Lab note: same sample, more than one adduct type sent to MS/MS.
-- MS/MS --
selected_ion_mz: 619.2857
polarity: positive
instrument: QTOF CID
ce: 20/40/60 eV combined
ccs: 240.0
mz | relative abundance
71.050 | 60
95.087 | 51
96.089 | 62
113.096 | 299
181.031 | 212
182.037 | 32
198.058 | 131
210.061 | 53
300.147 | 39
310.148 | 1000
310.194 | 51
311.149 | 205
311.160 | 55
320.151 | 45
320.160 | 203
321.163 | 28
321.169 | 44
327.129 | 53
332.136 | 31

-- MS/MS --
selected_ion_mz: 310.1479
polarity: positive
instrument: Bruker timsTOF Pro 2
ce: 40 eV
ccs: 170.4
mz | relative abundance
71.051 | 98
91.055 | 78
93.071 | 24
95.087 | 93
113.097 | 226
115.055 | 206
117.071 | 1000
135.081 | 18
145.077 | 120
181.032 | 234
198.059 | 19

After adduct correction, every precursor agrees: 309.1392 from 619.2857 as [2M+H]+, 309.1406 from 310.1479 as [M+H]+.
{"formula": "C16H23NO3S", "fragments": "from the [2M+H]+ precursor, 310.148 C16H24NO3S+; 198.058 C9H12NO2S+; 181.031 C9H9O2S+; 113.096 C7H13O+; 71.050 C4H7O+", "smiles": "CC(NS(=O)(=O)c1ccc2c(c1)CCC2)C1CCCOC1"}
